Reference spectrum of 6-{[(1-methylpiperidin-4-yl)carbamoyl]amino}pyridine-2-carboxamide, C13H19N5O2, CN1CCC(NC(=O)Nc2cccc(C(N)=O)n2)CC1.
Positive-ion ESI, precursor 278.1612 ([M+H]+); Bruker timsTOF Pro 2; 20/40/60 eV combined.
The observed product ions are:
strong (>30%): 93.0454 119.0244 138.0666 141.1027 164.0461
medium (5-30%): 91.0296 98.0970 115.1235 121.0400 147.0198 278.1618
